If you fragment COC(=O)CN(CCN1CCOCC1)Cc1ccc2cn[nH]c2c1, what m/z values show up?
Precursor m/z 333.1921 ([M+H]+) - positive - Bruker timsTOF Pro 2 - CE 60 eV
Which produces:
131.061=100 C8H7N2+, 114.092=40 C6H12NO+, 77.039=25 C6H5+, 103.055=11, 70.065=10 C4H8N+, 104.050=9, 84.081=6 C5H10N+, 102.046=3
